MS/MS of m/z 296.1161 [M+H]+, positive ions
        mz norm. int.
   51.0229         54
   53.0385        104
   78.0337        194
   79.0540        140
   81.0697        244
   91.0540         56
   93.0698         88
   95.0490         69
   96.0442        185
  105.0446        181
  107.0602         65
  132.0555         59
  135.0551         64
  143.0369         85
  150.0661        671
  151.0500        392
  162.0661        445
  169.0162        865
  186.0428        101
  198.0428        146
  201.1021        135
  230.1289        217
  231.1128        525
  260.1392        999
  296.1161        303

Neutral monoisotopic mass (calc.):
295.1088
Possible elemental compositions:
C14H18ClN3O2 (+0.2 ppm), C9H15F2N5O4 (-1.3 ppm), C12H14FN5O3 (+2.6 ppm), C11H19ClFN3O3 (-3.6 ppm), C12H17N5O2S (-5.0 ppm); 14 CHNOPSFCl formulas within 5 ppm
What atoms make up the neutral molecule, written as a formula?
C14H18ClN3O2
What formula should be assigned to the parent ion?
C14H19ClN3O2+
SMILES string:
Cc1c(Cl)cncc1NC(=O)N1CCC12CCOCC2
Which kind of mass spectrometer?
Orbitrap ID-X, MSn scans merged into one pseudo-MS2
Collision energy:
merged NCE 15/20/40/60
